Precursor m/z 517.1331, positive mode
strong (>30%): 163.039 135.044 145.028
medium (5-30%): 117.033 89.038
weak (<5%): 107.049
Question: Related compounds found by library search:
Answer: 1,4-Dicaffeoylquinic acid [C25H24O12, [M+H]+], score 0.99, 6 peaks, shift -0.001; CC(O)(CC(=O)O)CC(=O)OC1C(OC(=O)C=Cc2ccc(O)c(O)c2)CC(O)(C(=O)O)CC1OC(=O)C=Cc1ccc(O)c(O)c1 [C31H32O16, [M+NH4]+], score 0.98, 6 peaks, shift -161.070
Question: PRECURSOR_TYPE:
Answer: [M+H]+
Question: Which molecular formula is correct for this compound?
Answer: C25H24O12
Question: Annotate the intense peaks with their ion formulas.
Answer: 163.039 C9H7O3+; 145.028 C9H5O2+; 135.044 C8H7O2+
Question: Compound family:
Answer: Organooxygen compounds / Alcohols and polyols
Question: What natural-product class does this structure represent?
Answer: Shikimates and Phenylpropanoids > Phenylpropanoids (C6-C3)
Question: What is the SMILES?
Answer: O=C(C=Cc1ccc(O)c(O)c1)OC1CC(O)(C(=O)O)CC(O)C1OC(=O)C=Cc1ccc(O)c(O)c1
Question: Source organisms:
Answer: Ipomoea batatas, Cynara cardunculus and 37 more
Question: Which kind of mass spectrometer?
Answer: Orbitrap ID-X
Question: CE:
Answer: NCE 60
